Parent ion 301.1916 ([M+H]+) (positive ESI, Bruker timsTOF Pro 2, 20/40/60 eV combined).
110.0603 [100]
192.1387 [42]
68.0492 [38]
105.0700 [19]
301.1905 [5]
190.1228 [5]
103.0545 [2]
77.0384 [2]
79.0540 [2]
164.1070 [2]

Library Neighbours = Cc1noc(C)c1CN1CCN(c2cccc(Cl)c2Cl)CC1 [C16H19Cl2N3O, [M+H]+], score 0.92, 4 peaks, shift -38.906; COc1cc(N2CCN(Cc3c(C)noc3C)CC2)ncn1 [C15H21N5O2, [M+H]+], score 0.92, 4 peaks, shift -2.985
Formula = C18H24N2O2
Fragments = 192.1387 C12H18NO+, 190.1228 C12H16NO+, 110.0603 C6H8NO+, 105.0700 C8H9+, 68.0492 C4H6N+
Smiles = c1cccc(CCN(Cc2c(C)noc2C)C2CCOC2)c1
Name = N-[(3,5-dimethyl-1,2-oxazol-4-yl)methyl]-N-(2-phenylethyl)oxolan-3-amine
